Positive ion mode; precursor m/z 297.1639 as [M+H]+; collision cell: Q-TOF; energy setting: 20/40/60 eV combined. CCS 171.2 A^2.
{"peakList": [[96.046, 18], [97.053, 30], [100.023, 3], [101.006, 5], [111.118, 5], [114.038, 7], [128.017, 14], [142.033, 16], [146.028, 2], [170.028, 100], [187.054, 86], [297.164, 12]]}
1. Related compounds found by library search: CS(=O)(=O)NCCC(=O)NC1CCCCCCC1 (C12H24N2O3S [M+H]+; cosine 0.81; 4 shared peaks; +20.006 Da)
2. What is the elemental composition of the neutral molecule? C15H24N2O2S
3. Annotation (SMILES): Cc1cc(CSCC(=O)NC2CCCCCCC2)on1
4. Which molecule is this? N-cyclooctyl-2-{[(3-methyl-1,2-oxazol-5-yl)methyl]sulfanyl}acetamide
